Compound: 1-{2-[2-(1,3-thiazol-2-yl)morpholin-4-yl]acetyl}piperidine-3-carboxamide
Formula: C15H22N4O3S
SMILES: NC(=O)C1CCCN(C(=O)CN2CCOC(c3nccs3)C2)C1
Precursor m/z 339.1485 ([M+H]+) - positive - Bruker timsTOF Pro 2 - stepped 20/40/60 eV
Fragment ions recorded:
Abundant [>30%] at m/z 339.1493 [C15H23N4O3S+] / 183.0590 [C8H11N2OS+] / 112.0219 [C5H6NS+].
Less abundant [5-30%] at m/z 98.0612 [C5H8NO+] / 254.1504 [C12H20N3O3+] / 155.0636 [C7H11N2S+] / 84.0450 [C4H6NO+] / 141.1042 [C7H13N2O+] / 86.0068 [C3H4NS+] / 100.0215 [C4H6NS+] / 240.1362.
Collision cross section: 177.8
